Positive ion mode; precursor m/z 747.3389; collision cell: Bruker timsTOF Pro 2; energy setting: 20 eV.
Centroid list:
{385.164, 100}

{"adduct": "[2M+Na]+", "neutral_mass": "362.1743", "formula": "C21H22N4O2", "fragments": "385.164 C21H22N4NaO2+"}
